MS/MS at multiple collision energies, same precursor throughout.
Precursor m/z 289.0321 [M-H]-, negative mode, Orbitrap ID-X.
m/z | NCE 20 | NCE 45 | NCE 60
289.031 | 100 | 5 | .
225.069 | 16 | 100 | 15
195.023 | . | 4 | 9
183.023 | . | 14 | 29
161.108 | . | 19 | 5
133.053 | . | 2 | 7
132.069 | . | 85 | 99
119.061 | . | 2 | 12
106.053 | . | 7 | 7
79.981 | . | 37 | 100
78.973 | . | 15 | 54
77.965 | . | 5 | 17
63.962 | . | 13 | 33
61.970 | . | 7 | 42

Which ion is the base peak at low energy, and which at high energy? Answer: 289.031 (C10H13N2O4S2-) and 79.981 (H2NO2S-), respectively.
FRAGMENTS: 225.069 C10H13N2O2S-, 183.023 C7H7N2O2S-, 79.981 H2NO2S-, 78.973 HNO2S-, 77.965 NO2S-, 63.962 O2S-, 61.970 NOS-
FORMULA: C10H14N2O4S2
CLASS: Benzenoids > Benzene and substituted derivatives > Sulfanilides
SMILES: NS(=O)(=O)c1ccc(N2CCCCS2(=O)=O)cc1
NAME: sultiame
